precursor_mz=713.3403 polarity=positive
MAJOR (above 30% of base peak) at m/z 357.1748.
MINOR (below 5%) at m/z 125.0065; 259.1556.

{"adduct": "[2M+H]+", "neutral_mass": "356.1671", "formula": "C19H24N4OS", "rdbe": "10", "smiles": "Cc1ccc(N2CCC3(CCN(C(=O)c4ccc(C)s4)CC3)C2)nn1", "instrument": "Bruker timsTOF Pro 2", "collision_energy": "stepped 20/40/60 eV", "ccs": "250.5"}
